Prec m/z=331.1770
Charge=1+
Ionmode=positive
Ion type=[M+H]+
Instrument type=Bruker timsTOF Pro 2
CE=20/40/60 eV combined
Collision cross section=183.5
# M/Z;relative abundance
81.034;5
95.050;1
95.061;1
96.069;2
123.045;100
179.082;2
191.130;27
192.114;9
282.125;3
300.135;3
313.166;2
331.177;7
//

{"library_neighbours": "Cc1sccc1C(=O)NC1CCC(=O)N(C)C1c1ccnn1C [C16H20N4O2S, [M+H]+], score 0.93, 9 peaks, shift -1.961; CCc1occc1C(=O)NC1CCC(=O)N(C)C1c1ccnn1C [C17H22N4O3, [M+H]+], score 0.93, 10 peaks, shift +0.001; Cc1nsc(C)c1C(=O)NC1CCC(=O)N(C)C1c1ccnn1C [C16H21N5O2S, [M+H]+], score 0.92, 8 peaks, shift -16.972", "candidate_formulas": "C9H24ClFN8O2 (+0.7 ppm), C17H22N4O3 (+1.6 ppm), C11H23N8O2P (+4.7 ppm), C10H27N4O6P (+8.8 ppm); 39 CHNOPSFCl formulas within 10 ppm", "formula": "C17H22N4O3", "fragments": "192.114 C10H14N3O+, 191.130 C10H15N4+, 123.045 C7H7O2+, 81.034 C5H5O+", "smiles": "Cc1cc(C(=O)NC2CCC(=O)N(C)C2c2ccnn2C)c(C)o1"}
